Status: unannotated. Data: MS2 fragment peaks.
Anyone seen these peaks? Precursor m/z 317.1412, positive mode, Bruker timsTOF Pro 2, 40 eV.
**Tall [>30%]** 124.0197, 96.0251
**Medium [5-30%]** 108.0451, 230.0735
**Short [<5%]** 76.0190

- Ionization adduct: [M+H]+
- Composition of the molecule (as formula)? C16H17FN4O2
- Structure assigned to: 5-fluoro-N-{5-[(morpholin-4-yl)methyl]pyridin-2-yl}pyridine-3-carboxamide
- Structure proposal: O1CCN(Cc2ccc(NC(=O)c3cncc(F)c3)nc2)CC1
